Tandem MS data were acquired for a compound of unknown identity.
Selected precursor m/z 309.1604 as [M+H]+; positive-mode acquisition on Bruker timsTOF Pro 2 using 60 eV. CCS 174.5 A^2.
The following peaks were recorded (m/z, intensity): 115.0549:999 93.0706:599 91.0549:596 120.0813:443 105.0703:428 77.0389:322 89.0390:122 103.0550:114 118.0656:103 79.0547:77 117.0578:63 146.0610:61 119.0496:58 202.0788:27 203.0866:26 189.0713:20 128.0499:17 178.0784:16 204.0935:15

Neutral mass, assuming [M+H]+: 309.1604 - 1.0073 = 308.1531 Da.
Elemental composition C19H20N2O2 (+2.1 ppm, RDBE 11), picked from 26 formulas within 10 ppm.
Top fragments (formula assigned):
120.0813 C8H10N+, loss of C11H11NO2
115.0549 C9H7+, loss of C10H14N2O2
105.0703 C8H9+, loss of C11H12N2O2
93.0706 C7H9+, loss of C12H12N2O2
91.0549 C7H7+, loss of C12H14N2O2; benzyl/tropylium
Match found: C19H20N2O2 / COCc1ccccc1CNC(=O)NCC#Cc1ccccc1
